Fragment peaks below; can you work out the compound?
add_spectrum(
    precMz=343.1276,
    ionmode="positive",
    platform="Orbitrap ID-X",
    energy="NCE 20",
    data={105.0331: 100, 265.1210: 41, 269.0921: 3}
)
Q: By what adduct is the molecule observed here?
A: [M+H]+
Q: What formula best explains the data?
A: C18H18N2O5
Q: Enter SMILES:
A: CCOC(=O)C(Cc1ccc([N+](=O)[O-])cc1)NC(=O)c1ccccc1
